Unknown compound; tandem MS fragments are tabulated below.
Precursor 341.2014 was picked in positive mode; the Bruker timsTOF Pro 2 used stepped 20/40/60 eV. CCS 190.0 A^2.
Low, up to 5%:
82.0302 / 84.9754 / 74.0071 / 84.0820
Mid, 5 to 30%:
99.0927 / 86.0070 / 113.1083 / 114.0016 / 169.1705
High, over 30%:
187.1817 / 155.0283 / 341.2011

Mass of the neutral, [M+H]+ basis: 341.2014 - 1.0073 = 340.1941 Da
formula_candidates=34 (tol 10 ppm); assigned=C16H28N4O2S; error=+2.4 ppm; rdbe=5
Observed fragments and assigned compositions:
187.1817 C10H23N2O+, loss of C6H6N2OS
169.1705 C10H21N2+, loss of C6H8N2O2S
155.0283 C6H7N2OS+, loss of C10H22N2O
113.1083 C6H13N2+, loss of C10H16N2O2S
99.0927 C5H11N2+, loss of C11H18N2O2S
82.0302 C4H4NO+, loss of C12H25N3OS
Spectrum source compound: CNc1snc(C)c1C(=O)N1CCN(CC(O)C(C)(C)C)CC1, C16H28N4O2S.
